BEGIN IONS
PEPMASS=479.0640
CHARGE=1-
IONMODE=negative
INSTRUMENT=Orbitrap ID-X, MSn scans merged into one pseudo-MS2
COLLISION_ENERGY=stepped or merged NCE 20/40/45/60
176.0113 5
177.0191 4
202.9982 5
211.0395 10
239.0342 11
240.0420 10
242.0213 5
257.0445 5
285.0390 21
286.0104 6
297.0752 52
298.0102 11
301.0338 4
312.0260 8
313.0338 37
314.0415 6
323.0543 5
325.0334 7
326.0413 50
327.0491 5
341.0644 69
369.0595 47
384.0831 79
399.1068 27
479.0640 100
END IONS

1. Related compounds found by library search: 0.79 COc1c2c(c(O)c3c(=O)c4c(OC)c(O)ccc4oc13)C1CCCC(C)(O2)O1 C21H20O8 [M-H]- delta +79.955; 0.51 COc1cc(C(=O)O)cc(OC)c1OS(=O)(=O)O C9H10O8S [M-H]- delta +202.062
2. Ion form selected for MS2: [M-H]-
3. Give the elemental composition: C21H20O11S
4. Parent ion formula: C21H19O11S-
5. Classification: Organoheterocyclic compounds > Benzopyrans > 1-benzopyrans
6. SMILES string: c1cc2oc3c(OC)c4c(c(O)c3c(=O)c2c(OC)c1OS(=O)(=O)O)C1CCCC(C)(O4)O1
